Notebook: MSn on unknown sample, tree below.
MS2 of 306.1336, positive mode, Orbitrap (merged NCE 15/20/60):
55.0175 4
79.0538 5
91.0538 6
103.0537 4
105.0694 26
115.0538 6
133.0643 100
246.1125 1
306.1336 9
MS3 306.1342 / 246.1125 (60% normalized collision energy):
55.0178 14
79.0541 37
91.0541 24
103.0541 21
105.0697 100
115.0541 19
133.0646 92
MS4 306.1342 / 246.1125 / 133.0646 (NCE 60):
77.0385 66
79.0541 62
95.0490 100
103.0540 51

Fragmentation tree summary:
C16H20NO5+, minus C2H4O2 gives C14H16NO3+, minus C5H7NO2 gives C9H9O+
Precursor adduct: [M+H]+. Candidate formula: C16H19NO5. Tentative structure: O=C(O)CC1COCCN1C(=O)C1OCCc2ccccc21.
